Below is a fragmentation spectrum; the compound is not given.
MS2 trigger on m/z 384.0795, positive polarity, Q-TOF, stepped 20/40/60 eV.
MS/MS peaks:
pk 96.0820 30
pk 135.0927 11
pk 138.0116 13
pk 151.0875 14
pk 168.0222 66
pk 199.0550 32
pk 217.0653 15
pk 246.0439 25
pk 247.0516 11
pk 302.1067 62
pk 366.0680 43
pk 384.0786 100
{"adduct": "[M+H]+", "precursor_ion": "C16H19ClN3O4S+", "fragments": "366.0680 C16H17ClN3O3S+, 168.0222 C6H6N3OS+, 138.0116 C5H4N3S+", "formula": "C16H18ClN3O4S", "rdbe": "9", "groups": "carboxylic acid; aniline nitrogen; sulfonamide; benzene ring; imidazole; aryl chloride", "smiles": "CC1CCCc2nc(S(=O)(=O)N(C)c3cc(Cl)ccc3C(=O)O)cn21"}
